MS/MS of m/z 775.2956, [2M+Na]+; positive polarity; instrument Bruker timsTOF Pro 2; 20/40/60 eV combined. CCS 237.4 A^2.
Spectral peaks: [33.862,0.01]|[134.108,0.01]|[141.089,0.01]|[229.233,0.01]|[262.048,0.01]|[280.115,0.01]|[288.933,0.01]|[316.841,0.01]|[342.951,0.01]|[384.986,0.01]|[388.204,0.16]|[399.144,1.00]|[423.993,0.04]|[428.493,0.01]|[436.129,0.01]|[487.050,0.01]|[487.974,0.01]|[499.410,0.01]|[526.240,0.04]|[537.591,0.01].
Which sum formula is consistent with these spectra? C21H20N4O3
Looking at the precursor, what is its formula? C42H40N8NaO6+
Formula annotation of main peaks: 399.144 C21H20N4NaO3+
Total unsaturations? 14
Functional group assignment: amide; benzene ring
Q: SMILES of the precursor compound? CN(C)C(=O)c1ccc(-c2noc(-c3ccc(C(=O)NC4CC4)cc3)n2)cc1
Compound: 4-{5-[4-(cyclopropylcarbamoyl)phenyl]-1,2,4-oxadiazol-3-yl}-N,N-dimethylbenzamide
